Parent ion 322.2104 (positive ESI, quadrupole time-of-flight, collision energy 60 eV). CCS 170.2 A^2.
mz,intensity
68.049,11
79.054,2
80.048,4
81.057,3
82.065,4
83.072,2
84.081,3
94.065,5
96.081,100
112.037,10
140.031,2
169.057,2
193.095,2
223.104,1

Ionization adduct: [M+H]+. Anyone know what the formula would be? C15H26F3N3O. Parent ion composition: C15H27F3N3O+. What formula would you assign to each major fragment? 112.037 C3H5F3N+, 96.081 C6H10N+, 94.065 C6H8N+, 82.065 C5H8N+, 68.049 C4H6N+. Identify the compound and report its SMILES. O=C(CN1CCCC(N2CCCCCC2)C1)NCC(F)(F)F.
